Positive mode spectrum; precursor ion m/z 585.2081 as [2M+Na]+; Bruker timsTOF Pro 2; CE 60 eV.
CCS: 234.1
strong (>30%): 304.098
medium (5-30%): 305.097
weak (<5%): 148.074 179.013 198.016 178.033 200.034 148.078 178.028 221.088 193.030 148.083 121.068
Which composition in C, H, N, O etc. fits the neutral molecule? C14H19NO3S. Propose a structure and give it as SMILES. c1(CC)ccsc1C(=O)NC1CCCCC1C(=O)O.
